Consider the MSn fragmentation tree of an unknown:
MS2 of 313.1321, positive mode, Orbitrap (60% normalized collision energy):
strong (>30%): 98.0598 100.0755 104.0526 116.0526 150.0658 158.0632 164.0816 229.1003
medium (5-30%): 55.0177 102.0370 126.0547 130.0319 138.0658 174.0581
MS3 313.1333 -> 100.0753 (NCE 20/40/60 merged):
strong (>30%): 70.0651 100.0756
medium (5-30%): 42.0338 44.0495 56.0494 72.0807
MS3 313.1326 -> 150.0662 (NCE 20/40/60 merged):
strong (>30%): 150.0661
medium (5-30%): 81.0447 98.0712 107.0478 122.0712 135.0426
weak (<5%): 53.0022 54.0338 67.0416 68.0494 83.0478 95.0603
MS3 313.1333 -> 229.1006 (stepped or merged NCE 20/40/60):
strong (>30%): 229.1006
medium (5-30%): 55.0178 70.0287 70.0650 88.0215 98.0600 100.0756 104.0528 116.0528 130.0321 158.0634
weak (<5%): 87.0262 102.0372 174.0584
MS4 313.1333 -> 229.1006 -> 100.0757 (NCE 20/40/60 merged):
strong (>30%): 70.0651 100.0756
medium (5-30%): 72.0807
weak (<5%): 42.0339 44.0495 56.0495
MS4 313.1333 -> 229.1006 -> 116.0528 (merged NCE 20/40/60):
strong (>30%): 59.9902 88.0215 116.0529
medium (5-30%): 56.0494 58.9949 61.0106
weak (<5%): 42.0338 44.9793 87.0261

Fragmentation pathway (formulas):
C13H21N4O3S+ -(C8H11N3O2S)-> C5H10NO+
C13H21N4O3S+ -(C6H13NO2S)-> C7H8N3O+
C13H21N4O3S+ -(C3H4N2O)-> C10H17N2O2S+ -(C5H7NOS)-> C5H10NO+
C13H21N4O3S+ -(C3H4N2O)-> C10H17N2O2S+ -(C5H7NO2)-> C5H10NS+
Which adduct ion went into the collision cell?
[M+H]+
Identify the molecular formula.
C13H20N4O3S
Putative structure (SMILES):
Cc1nnc(CN2CCOC(C(=O)N3CCSCC3)C2)o1
